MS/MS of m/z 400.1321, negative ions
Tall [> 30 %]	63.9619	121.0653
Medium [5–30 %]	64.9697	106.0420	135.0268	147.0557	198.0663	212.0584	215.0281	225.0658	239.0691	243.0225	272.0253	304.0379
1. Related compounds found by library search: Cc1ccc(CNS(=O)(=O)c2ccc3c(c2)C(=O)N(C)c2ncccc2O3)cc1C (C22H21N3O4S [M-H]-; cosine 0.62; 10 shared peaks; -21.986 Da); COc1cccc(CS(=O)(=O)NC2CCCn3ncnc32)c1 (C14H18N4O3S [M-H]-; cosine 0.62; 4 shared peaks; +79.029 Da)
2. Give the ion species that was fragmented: [M-H]-
3. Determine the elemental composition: C20H23N3O4S
4. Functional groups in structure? lactam; sulfonamide; benzene ring; pyridine
5. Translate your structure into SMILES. C1CCCCCC1NS(=O)(=O)c1ccc2c(c1)C(=O)N(C)c1ncccc1O2
6. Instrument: Orbitrap ID-X
7. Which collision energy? NCE 60%
